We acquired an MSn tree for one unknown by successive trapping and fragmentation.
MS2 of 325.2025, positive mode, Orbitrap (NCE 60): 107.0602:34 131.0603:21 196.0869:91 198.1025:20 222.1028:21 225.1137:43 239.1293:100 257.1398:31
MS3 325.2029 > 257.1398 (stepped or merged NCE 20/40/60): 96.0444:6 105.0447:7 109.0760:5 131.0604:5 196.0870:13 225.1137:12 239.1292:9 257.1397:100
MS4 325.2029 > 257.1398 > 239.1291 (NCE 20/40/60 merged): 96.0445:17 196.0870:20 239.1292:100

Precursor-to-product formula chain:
C19H25N4O+ -(C5H8)-> C14H17N4O+ -(H2O)-> C14H15N4+
adduct: [M+H]+
formula: C19H24N4O
smiles: c12c(nc(-c3ccccn3)nc1N1CCOC(C(C)C)C1)CCC2
